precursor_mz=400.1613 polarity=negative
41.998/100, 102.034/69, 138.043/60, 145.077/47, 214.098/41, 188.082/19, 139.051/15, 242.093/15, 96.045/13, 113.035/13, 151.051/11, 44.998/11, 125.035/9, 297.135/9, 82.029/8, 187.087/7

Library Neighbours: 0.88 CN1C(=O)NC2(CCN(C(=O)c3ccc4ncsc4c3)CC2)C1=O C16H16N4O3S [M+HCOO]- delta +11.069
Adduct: [M+HCOO]-
Formula: C18H21N5O3
Fragments: 214.098 C12H12N3O-; 188.082 C10H10N3O-; 145.077 C9H9N2-; 102.034 C7H4N-; 41.998 CNO-
Rdbe: 11
Smiles: CN1C(=O)NC2(CCN(C(=O)c3cc(C#N)cc(N(C)C)c3)CC2)C1=O
Instrument: Orbitrap ID-X
Collision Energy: NCE 60
